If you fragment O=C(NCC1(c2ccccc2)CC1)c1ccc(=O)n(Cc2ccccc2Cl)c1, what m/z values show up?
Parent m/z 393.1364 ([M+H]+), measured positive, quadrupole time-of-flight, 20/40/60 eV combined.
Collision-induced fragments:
(89.0389, 7) "C7H5+",
(90.0463, 2) "C7H6+",
(99.0001, 3),
(122.0243, 6) "C6H4NO2+",
(125.0159, 100) "C7H6Cl+",
(131.0861, 3) "C10H11+",
(220.0531, 2) "C12H11ClNO+",
(272.1205, 6),
(393.1369, 22) "C23H22ClN2O2+"
CCS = 195.4
